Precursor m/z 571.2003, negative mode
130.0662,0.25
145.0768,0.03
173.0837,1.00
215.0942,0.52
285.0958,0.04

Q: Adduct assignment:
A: [2M-H]-
Q: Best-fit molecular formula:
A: C12H13F3N4O
Q: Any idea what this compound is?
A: 1,1,1-trifluoro-3-{5-[(4-methylphenyl)methyl]-2H-1,2,3,4-tetrazol-2-yl}propan-2-ol
Q: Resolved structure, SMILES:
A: Cc1ccc(Cc2nnn(CC(O)C(F)(F)F)n2)cc1
Q: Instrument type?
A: Bruker timsTOF Pro 2
Q: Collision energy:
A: 40 eV
Q: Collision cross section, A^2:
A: 220.9
